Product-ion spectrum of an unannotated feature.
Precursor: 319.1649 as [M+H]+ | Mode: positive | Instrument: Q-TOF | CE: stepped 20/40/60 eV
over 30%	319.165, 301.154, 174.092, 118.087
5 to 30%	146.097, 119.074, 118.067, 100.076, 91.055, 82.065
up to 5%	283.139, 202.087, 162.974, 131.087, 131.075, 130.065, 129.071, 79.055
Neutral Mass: 318.1580
Precursor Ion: C17H23N2O4+
Fragments: 301.154 C17H21N2O3+, 174.092 C11H12NO+, 118.087 C5H12NO2+
Neutral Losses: H2O (water) to 301.154
Diagnostic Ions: 91.055 = benzyl/tropylium
Formula: C17H22N2O4
Rdbe: 8
Groups: amide; lactam; alcohol; benzene ring; pyrrolidine
Smiles: O=C1CCCN1c1cccc(CC(=O)N2CC(O)CC2CO)c1
Name: 1-(3-{2-[(2S,4R)-4-hydroxy-2-(hydroxymethyl)pyrrolidin-1-yl]-2-oxoethyl}phenyl)pyrrolidin-2-one
